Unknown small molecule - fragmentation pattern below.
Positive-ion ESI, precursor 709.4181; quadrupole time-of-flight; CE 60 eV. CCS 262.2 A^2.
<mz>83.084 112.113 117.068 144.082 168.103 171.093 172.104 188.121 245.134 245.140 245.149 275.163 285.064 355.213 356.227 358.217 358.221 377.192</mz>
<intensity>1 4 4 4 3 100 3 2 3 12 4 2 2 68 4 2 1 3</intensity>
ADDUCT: [2M+H]+
FORMULA: C20H26N4O2
SMILES: N(CC(=O)NC(C)c1ccc(-n2ccnc2)cc1)C(=O)C1CCCCC1
NAME: 2-(cyclohexylformamido)-N-{1-[4-(1H-imidazol-1-yl)phenyl]ethyl}acetamide
